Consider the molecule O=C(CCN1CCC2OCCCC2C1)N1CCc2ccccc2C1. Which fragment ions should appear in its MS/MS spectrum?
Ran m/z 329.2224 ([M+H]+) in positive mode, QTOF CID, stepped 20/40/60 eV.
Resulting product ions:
- ABUNDANT [over 30%]: 111.081 [C7H11O+]; 154.123 [C9H16NO+]; 329.223 [C20H29N2O2+]
- LESS ABUNDANT [5 to 30%]: 110.097 [C7H12N+]
- LOW ABUNDANCE [up to 5%]: 84.082 [C5H10N+]; 93.071 [C7H9+]
